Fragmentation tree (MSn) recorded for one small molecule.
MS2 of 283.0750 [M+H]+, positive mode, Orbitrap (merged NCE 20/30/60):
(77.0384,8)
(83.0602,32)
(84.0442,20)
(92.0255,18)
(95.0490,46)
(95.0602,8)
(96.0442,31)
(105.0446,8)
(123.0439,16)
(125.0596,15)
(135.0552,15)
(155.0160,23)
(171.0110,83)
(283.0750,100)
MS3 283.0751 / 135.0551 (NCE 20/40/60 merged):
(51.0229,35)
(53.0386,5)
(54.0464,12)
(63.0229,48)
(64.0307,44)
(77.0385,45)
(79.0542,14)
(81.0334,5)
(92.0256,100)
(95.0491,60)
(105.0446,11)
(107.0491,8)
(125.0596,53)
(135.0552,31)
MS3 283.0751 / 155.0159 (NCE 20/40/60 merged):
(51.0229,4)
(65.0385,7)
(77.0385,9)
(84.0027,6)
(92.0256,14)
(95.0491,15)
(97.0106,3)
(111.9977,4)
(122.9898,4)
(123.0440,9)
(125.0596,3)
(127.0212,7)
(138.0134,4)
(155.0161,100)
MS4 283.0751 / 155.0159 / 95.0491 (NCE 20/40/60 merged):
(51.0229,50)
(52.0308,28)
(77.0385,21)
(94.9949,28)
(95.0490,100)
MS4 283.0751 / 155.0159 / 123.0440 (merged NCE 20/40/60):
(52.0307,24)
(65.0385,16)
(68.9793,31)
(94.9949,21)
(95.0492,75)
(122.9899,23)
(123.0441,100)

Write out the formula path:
C12H15N2O4S+, minus C5H8N2O2 gives C7H7O2S+, minus COS gives C6H7O+
C12H15N2O4S+, minus C5H8N2O2 gives C7H7O2S+, minus S gives C7H7O2+
Formula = C12H14N2O4S
Smiles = COc1ccc(S(=O)(=O)NCc2ocnc2C)cc1
